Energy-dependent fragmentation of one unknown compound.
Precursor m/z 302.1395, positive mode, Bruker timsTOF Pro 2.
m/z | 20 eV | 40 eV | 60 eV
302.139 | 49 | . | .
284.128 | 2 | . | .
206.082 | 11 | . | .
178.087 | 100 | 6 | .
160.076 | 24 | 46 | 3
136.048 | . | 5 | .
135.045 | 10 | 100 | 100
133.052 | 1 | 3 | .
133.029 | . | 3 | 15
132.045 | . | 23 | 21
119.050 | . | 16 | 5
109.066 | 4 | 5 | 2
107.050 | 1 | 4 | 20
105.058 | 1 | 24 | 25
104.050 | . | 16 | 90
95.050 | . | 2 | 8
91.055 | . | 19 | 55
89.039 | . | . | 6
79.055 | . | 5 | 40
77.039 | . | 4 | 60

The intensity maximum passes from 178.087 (C10H12NO2+) at low energy to 135.045 (C8H7O2+) at high energy.
Adduct	[M+H]+
Fragments	206.082 C11H12NO3+, 178.087 C10H12NO2+, 160.076 C10H10NO+, 135.045 C8H7O2+, 133.029 C8H5O2+, 132.045 C8H6NO+, 119.050 C8H7O+, 107.050 C7H7O+
Formula	C17H19NO4
Smiles	c1(C)ccc(C2COCCN2Cc2ccccc2C(=O)O)o1
Name	2-{[3-(5-methylfuran-2-yl)morpholin-4-yl]methyl}benzoic acid
